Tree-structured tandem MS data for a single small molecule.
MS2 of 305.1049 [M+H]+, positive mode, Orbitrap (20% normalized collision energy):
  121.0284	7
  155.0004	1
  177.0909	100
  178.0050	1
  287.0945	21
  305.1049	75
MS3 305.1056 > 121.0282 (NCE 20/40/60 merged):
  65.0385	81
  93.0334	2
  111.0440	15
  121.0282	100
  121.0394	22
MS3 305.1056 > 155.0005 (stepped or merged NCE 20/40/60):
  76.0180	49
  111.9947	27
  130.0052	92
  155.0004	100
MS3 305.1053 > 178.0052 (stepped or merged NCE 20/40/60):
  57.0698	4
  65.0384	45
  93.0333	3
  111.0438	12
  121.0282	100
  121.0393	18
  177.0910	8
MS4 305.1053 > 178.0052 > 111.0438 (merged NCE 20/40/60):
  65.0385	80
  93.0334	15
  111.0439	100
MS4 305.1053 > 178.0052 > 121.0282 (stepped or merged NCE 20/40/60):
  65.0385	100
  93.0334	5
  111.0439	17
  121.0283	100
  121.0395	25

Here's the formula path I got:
C16H18ClN2O2+ -(C9H13ClN2)-> C7H5O2+
C16H18ClN2O2+ -(C10H14O)-> C6H4ClN2O+
Composition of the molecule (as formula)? C16H17ClN2O2. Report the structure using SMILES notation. C(CCC)Oc1ccc(C(=O)Nc2ccc(Cl)cn2)cc1.
